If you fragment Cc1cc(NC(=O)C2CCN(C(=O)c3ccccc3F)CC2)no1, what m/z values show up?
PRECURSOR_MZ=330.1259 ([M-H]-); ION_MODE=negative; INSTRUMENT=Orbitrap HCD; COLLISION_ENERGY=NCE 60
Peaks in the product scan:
(41.014 141)
(41.998 226)
(82.029 121)
(95.030 73)
(96.032 1000)
(97.040 316)
(274.099 344)
